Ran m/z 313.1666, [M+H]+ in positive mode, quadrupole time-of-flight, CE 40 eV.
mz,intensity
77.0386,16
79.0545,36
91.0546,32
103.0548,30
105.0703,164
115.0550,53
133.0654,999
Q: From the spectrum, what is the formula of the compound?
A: C17H20N4O2
Q: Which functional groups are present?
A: amide; benzene ring; piperidine
Q: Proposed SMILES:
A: O=C(C1OCCc2ccccc21)N1CCCCC1c1nc[nH]n1
